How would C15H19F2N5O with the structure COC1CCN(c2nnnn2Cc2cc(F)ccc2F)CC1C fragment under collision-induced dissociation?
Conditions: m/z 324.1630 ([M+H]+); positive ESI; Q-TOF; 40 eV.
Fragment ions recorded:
LARGE, >30%: 127.0362 [C7H5F2+] | MEDIUM, 5-30%: 167.0422 139.0361 123.0923 119.0297 98.0968 [C6H12N+] | SMALL, <5%: 166.0471 140.0347
